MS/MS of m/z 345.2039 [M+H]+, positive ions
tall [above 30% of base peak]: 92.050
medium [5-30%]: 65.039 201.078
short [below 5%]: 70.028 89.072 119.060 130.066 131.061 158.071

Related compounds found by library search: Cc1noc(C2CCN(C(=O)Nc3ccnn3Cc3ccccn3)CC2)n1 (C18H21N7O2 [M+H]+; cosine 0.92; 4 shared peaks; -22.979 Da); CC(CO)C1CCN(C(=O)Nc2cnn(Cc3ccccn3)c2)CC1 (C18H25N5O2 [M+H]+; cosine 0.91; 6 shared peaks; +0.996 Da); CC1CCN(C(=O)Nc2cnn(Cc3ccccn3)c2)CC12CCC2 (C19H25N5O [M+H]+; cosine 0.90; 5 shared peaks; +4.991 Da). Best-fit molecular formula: C17H24N6O2. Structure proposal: CC(NC(=O)Nc1cnn(Cc2ccccn2)c1)C(=O)NC(C)(C)C. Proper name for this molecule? N-tert-butyl-2-[({1-[(pyridin-2-yl)methyl]-1H-pyrazol-4-yl}carbamoyl)amino]propanamide. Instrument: Bruker timsTOF Pro 2. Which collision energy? 60 eV. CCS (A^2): 191.3.
